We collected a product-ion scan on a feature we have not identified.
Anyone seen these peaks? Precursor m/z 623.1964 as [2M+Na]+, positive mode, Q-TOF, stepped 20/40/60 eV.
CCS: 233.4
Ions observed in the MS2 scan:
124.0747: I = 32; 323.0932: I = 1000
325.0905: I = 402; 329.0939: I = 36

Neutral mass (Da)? 300.1041. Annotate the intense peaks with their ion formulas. 323.0932 C14H18ClFN2NaO2+, 124.0747 C7H10NO+. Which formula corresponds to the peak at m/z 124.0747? C7H10NO+. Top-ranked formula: C14H18ClFN2O2. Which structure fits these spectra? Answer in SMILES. CC(NC(=O)N1CCCC1CO)c1c(F)cccc1Cl. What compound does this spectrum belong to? (2R)-N-[1-(2-chloro-6-fluorophenyl)ethyl]-2-(hydroxymethyl)pyrrolidine-1-carboxamide.
